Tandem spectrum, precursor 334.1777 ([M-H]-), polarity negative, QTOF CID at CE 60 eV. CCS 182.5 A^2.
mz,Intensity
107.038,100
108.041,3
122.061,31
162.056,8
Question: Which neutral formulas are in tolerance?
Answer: C10H25N9O2S (-0.6 ppm), C17H25N3O4 (+1.4 ppm), C15H30NO5P (-3.5 ppm), C16H30ClNO4 (-4.1 ppm); 26 CHNOPSFCl formulas within 10 ppm
Question: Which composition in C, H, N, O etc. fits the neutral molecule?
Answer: C17H25N3O4
Question: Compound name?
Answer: N-(3-methoxyphenyl)-2-{methyl[2-(morpholin-4-yl)-2-oxoethyl]amino}propanamide
Question: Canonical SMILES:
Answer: COc1cccc(NC(=O)C(C)N(C)CC(=O)N2CCOCC2)c1
